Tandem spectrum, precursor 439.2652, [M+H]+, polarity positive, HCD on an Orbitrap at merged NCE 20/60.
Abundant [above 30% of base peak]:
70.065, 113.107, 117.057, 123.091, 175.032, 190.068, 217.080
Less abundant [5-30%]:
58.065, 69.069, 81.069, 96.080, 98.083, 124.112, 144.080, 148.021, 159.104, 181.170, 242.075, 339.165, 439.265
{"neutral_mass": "438.2566", "formula": "C24H34N6S", "smiles": "CC(C)c1ccc(-c2cn3nc(N4CCC(CN5CCN(C)CC5)CC4)sc3n2)cc1"}
